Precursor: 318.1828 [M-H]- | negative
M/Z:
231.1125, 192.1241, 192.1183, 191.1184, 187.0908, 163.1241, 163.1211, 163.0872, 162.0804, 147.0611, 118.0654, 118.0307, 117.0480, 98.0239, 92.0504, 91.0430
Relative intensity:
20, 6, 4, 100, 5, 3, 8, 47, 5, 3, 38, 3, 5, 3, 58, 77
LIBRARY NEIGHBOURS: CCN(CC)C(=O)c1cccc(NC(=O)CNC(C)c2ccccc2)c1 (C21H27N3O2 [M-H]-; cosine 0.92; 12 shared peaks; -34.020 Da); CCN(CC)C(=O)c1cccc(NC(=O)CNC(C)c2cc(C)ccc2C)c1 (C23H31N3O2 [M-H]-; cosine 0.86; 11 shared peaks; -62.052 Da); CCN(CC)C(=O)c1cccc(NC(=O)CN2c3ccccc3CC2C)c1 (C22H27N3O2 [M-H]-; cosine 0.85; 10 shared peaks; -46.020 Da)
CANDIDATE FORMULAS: C10H25N9OS (-0.6 ppm), C17H25N3O3 (+1.5 ppm), C11H26N7O2P (+4.8 ppm); 17 CHNOPSFCl formulas within 10 ppm
FORMULA: C17H25N3O3
NAME: N,N-diethyl-3-[2-(morpholin-4-yl)acetamido]benzamide
SMILES: CCN(CC)C(=O)c1cccc(NC(=O)CN2CCOCC2)c1
INSTRUMENT: Bruker timsTOF Pro 2
COLLISION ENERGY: 60 eV
CCS: 184.5
